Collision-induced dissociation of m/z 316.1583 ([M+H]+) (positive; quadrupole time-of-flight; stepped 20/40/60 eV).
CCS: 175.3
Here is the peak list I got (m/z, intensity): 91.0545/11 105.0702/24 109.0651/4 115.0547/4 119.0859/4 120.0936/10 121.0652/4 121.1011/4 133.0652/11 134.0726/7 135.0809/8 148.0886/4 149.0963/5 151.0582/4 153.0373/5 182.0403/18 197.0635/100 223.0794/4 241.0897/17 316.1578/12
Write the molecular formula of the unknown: C15H25NO4S. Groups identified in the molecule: alcohol, sulfonamide, benzene ring. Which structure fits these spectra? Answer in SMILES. CCOc1cc(C)c(C(C)C)cc1S(=O)(=O)NCCCO.
